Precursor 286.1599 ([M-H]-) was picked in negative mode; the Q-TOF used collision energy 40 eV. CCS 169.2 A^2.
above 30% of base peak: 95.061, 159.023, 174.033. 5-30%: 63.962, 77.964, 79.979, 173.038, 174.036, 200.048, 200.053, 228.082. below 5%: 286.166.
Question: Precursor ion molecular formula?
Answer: C13H24N3O2S-
Question: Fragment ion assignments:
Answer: 228.082 C9H14N3O2S-; 174.033 C5H8N3O2S-; 173.038 C6H9N2O2S-; 159.023 C5H7N2O2S-; 95.061 C5H7N2-; 77.964 NO2S-; 63.962 O2S-
Question: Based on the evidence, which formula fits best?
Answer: C13H25N3O2S
Question: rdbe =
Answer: 3
Question: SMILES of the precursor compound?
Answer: CCCCC(CCC)NS(=O)(=O)c1cn(C)nc1C
